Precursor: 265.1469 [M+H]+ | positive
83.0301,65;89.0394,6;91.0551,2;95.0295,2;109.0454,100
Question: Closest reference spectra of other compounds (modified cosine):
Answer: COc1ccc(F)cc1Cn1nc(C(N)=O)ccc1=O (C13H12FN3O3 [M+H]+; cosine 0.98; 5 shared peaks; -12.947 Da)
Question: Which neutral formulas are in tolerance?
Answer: C10H18F2N4O2 (-0.6 ppm), C13H17FN4O (+3.7 ppm), C13H20N4S (-4.7 ppm); 13 CHNOPSFCl formulas within 10 ppm
Question: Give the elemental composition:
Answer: C13H17FN4O
Question: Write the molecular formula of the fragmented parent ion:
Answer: C13H18FN4O+
Question: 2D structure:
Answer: COc1ccc(F)cc1CNc1nnc(C(C)C)[nH]1
Question: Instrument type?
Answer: Bruker timsTOF Pro 2
Question: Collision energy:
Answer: 60 eV
